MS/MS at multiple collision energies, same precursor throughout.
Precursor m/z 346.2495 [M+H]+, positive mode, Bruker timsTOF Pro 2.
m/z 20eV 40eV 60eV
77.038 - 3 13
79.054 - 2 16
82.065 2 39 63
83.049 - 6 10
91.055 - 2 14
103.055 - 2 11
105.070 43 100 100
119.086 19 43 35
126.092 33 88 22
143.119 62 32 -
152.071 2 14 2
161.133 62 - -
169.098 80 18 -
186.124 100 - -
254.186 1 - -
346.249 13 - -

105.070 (C8H9+) becomes the base peak at high energy, while 186.124 (C8H16N3O2+) holds that role at low energy.
Fragments: 186.124 C8H16N3O2+; 169.098 C8H13N2O2+; 161.133 C12H17+; 152.071 C8H10NO2+; 143.119 C7H15N2O+; 126.092 C7H12NO+; 105.070 C8H9+; 103.055 C8H7+
Formula: C20H31N3O2
Smiles: Cc1ccccc1C(NC(=O)N1CCC(CC(N)=O)CC1)C(C)(C)C
Name: 4-(carbamoylmethyl)-N-[2,2-dimethyl-1-(2-methylphenyl)propyl]piperidine-1-carboxamide
